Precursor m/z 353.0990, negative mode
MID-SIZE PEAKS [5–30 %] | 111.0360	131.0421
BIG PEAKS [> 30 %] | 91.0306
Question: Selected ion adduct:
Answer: [M-H]-
Question: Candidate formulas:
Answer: C16H17ClF2N4O (+1.1 ppm), C16H16F6O2 (+2.3 ppm), C13H23O9P (-4.8 ppm), C10H19ClF4N4O3 (-5.4 ppm), C17H10N10 (-7.7 ppm); 109 CHNOPSFCl formulas within 10 ppm
Question: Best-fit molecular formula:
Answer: C16H17ClF2N4O
Question: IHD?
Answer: 9
Question: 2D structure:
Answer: Cn1cc(C(=O)NC2CCN(c3ccc(Cl)cc3)C2)c(C(F)F)n1
Question: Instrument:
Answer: Bruker timsTOF Pro 2
Question: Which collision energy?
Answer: 60 eV
Question: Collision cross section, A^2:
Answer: 187.8
